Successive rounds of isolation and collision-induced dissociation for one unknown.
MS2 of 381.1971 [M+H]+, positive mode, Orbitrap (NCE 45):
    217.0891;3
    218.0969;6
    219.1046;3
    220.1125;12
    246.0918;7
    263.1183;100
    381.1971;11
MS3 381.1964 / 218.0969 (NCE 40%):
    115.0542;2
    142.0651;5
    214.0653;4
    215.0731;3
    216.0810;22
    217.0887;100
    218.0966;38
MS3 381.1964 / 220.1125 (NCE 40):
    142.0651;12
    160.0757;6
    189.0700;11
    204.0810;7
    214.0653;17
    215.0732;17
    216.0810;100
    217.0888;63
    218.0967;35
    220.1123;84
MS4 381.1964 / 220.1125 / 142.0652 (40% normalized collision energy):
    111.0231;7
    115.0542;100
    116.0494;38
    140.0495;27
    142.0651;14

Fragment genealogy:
C26H25N2O+, minus C10H13NO gives C16H12N+
C26H25N2O+, minus C10H11NO gives C16H14N+, minus C6H6 gives C10H8N+
Q: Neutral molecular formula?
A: C26H24N2O
Q: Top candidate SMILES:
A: CCC(NC(=O)c1c(C)c(-c2ccccc2)nc2ccccc12)c1ccccc1
